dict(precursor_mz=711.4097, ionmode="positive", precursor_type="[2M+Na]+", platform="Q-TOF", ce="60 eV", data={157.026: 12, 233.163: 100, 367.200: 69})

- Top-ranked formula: C20H28N2O3
- Proposed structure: Cc1ccc(O)c(C(=O)N2CCCN(C(=O)CC3CCCC3)CC2)c1
